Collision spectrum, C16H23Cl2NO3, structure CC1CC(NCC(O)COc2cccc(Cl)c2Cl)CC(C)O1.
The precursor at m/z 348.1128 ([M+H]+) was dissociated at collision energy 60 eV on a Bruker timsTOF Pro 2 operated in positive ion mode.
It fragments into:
**big peaks (above 30% of base peak)** 69.070 [C5H9+]
**mid-size peaks (5-30%)** 174.972 [C7H5Cl2O+] 146.976 [C6H5Cl2+] 144.961 [C6H3Cl2+] 137.017 [C8H6Cl+] 111.000 [C6H4Cl+] 102.046 67.055 [C5H7+]
**small peaks (below 5%)** 166.017 165.010 [C9H6ClO+] 131.052 68.050 [C4H6N+]
